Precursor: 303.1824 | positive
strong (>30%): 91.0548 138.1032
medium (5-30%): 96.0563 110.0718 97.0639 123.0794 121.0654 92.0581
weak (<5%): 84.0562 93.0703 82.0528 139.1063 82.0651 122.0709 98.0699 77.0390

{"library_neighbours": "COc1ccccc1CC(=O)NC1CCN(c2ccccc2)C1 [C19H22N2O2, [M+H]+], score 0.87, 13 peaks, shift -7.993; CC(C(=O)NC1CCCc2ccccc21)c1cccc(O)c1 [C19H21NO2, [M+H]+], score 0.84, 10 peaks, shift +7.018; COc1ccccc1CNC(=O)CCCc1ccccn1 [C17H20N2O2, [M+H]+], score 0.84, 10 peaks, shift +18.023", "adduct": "[M+H]+", "neutral_mass": "302.1743", "formula": "C16H22N4O2", "groups": "amide, methoxy, benzene ring", "smiles": "COc1ccccc1CC(=O)NC(c1nnc(C)[nH]1)C(C)C", "instrument": "Bruker timsTOF Pro 2", "collision_energy": "60 eV", "ccs": "171.9"}
